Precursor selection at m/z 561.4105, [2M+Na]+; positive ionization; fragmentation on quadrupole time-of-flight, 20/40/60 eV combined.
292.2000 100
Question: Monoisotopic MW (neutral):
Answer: 269.2103
Question: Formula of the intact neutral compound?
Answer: C14H27N3O2
Question: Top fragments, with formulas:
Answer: 292.2000 C14H27N3NaO2+
Question: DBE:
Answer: 3
